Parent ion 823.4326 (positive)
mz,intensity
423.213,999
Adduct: [2M+Na]+
Formula: C20H28N6O3
Instrument: Bruker timsTOF Pro 2
Collision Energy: 20 eV
Ccs: 272.9
